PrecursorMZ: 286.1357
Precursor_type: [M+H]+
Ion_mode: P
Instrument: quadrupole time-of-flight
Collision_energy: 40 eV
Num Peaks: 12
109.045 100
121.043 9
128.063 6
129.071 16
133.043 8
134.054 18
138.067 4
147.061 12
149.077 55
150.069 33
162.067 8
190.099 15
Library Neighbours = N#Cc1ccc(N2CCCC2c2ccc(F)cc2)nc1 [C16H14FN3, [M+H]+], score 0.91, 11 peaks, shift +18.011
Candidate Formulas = C16H16FN3O (+2.4 ppm), C14H21FNO2P (-3.4 ppm), C11H22F2NO3P (-7.4 ppm); 21 CHNOPSFCl formulas within 10 ppm
Formula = C16H16FN3O
Fragments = 190.099 C10H12N3O+, 162.067 C8H8N3O+, 149.077 C10H10F+, 147.061 C10H8F+, 138.067 C6H8N3O+, 134.054 C9H7F+, 109.045 C7H6F+
Diagnostic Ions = 109.045 = fluorobenzyl
Smiles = NC(=O)c1ccnc(N2CCCC2c2ccc(F)cc2)c1
